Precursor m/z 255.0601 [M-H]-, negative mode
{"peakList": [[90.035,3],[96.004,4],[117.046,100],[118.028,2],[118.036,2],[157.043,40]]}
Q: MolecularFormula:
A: C14H12N2OS
Q: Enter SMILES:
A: N#Cc1ccccc1NC(=O)CCc1ccsc1
Q: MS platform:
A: Bruker timsTOF Pro 2
Q: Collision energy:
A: 60 eV
Q: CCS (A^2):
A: 160.2
